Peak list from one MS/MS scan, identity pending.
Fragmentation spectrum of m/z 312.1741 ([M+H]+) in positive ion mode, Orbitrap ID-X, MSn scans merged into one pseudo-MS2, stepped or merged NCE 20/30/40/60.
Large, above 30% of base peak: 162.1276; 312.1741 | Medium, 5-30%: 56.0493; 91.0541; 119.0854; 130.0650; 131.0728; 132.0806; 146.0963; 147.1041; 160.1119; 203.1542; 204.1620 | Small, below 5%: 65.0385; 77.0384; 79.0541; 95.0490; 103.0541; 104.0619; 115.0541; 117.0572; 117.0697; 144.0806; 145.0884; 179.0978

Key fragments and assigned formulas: 204.1620 C13H20N2+, 203.1542 C13H19N2+, 162.1276 C11H16N+, 147.1041 C10H13N+, 146.0963 C10H12N+, 131.0728 C9H9N+, 130.0650 C9H8N+, 119.0854 C9H11+. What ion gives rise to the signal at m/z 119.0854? C9H11+. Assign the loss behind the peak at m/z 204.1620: C2H6NO2S. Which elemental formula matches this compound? C15H25N3O2S. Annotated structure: Cc1cc(C)c(N2CCN(S(=O)(=O)N(C)C)CC2)c(C)c1.
